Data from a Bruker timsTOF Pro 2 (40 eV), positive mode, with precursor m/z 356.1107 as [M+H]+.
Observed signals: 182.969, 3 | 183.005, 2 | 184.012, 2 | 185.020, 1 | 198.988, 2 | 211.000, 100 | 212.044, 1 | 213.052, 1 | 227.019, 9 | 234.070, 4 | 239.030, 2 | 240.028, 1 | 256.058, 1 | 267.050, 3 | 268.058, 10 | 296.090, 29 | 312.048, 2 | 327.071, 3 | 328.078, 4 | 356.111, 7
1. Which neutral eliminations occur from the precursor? C2H4 (ethylene) to 328.078, C4H8O2 (C4H8O2) to 268.058
2. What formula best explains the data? C15H21N3O3S2
3. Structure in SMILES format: CCN(CC)c1nc2sc(C(=O)NC(C)(C)C(=O)OC)cc2s1
